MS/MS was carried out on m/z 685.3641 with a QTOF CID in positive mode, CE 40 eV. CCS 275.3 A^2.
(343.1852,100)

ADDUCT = [2M+H]+
NEUTRAL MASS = 342.1780
FORMULA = C15H21F3N6
FRAGMENTS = 343.1852 C15H22F3N6+
